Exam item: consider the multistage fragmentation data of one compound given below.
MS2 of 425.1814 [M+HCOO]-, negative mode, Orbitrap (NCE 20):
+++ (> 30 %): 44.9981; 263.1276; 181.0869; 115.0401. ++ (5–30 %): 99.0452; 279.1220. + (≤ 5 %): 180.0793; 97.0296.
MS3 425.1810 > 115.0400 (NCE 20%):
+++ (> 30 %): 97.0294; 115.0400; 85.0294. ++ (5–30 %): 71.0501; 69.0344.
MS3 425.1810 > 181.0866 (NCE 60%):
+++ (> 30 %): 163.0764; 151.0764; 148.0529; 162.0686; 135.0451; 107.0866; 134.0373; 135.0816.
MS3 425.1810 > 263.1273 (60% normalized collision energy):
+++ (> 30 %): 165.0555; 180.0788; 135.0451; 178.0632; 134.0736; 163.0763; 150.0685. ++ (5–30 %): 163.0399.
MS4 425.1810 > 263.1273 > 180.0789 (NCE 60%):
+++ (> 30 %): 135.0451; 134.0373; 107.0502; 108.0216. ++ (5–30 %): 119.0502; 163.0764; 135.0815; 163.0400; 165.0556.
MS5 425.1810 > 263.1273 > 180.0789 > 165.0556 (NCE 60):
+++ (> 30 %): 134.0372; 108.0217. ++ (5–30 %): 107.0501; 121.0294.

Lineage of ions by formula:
C21H29O9- -(C16H22O6)-> C5H7O3-
C21H29O9- -(C11H16O6)-> C10H13O3-
C21H29O9- -(C6H10O5)-> C15H19O4- -(C5H7O)-> C10H12O3- -(CH3)-> C9H9O3-
formula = C20H28O7
np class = Terpenoids / Sesquiterpenoids / Germacrane sesquiterpenoids
smiles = CC=C(C)C(=O)OC1C=C(CO)C(=O)C(OC(=O)C(C)=CCO)C1C(C)C
